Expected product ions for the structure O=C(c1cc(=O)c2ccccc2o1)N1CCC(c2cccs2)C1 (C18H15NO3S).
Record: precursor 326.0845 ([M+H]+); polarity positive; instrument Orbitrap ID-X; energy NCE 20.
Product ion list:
over 30%: 326.084 [C18H16NO3S+] | 5 to 30%: 137.041 [C8H9S+]
